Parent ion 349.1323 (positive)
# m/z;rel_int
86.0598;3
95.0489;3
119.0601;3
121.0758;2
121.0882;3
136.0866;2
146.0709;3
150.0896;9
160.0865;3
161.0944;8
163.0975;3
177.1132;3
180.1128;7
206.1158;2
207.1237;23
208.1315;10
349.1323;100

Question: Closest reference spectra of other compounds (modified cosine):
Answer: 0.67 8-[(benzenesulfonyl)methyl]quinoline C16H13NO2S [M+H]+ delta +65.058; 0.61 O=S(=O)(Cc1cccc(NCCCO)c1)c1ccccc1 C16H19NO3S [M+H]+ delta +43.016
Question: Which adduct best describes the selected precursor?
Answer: [M+H]+
Question: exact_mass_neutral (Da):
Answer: 348.1256
Question: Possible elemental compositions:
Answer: C16H20N4O3S (-1.7 ppm), C15H28Cl2F2S (-1.9 ppm), C16H18ClFN6 (-4.4 ppm), C10H26Cl2N6OS (-4.5 ppm), C16H17FN4O4 (+4.7 ppm); 41 CHNOPSFCl formulas within 5 ppm
Question: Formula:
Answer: C16H20N4O3S
Question: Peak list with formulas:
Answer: 208.1315 C10H16N4O+, 207.1237 C10H15N4O+, 180.1128 C9H14N3O+, 161.0944 C9H11N3+, 150.0896 C7H10N4+
Question: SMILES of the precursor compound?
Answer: Cc1cc(N2CCOCC2)nc(CNS(=O)(=O)c2ccccc2)n1
Question: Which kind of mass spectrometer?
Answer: Orbitrap ID-X
Question: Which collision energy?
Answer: NCE 20/45/60 merged
